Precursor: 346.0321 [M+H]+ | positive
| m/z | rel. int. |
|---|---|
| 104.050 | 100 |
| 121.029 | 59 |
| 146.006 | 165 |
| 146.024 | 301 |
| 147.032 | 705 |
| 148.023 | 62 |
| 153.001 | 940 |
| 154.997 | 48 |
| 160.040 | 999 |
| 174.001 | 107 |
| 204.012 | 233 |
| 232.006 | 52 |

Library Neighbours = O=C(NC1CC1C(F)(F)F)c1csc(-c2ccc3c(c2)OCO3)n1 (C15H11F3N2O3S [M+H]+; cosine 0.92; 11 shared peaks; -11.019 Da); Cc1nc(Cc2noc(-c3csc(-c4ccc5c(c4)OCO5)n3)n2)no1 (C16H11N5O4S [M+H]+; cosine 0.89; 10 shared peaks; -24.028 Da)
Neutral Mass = 345.0242
Candidate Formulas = C15H11N3O3S2 (+1.9 ppm), C13H8FN7S2 (-5.3 ppm), C17H12ClNO3S (+6.3 ppm), C15H3F4N5O (-7.4 ppm); 115 CHNOPSFCl formulas within 10 ppm
Formula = C15H11N3O3S2
Fragments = 232.006 C11H6NO3S+, 204.012 C10H6NO2S+, 174.001 C9H4NOS+, 148.023 C8H6NS+, 146.006 C8H4NS+, 121.029 C7H5O2+
Smiles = Cc1cnc(NC(=O)c2csc(-c3ccc4c(c3)OCO4)n2)s1
Instrument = Bruker timsTOF Pro 2
Collision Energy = 60 eV
Ccs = 178.7
